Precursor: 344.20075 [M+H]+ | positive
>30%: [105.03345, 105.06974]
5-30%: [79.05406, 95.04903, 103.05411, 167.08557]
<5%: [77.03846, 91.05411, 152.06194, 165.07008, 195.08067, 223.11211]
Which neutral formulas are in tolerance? C16H26F5NO (+0.1 ppm), C24H25NO (-0.4 ppm), C10H30N7O2PS (+4.5 ppm); 19 CHNOPSFCl formulas within 5 ppm. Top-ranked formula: C24H25NO. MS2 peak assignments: 167.08557 C13H11+, 105.06974 C8H9+, 105.03345 C7H5O+. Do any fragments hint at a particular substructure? 77.03846 = phenyl. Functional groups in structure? alcohol, tertiary amine, benzene ring. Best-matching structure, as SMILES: c1ccccc1C(O)(c1ccccc1)C1CCN1C(C)c1ccccc1. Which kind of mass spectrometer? Orbitrap ID-X. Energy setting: NCE 60%.
